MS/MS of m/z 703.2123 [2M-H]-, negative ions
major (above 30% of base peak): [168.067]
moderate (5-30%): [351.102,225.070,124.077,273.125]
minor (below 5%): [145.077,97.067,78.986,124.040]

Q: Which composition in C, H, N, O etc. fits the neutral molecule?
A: C16H20N2O5S
Q: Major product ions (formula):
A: 351.102 C16H19N2O5S-, 273.125 C15H17N2O3-, 225.070 C10H13N2O2S-, 168.067 C8H10NO3-, 145.077 C9H9N2-, 124.077 C7H10NO-
Q: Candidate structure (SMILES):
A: CS(=O)(=O)N1CCN(C(=O)C2CC(C(=O)O)C2)Cc2ccccc21
Q: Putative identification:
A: 3-(1-methanesulfonyl-2,3,4,5-tetrahydro-1H-1,4-benzodiazepine-4-carbonyl)cyclobutane-1-carboxylic acid
Q: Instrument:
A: Bruker timsTOF Pro 2
Q: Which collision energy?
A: 60 eV
Q: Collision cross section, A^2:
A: 242.1
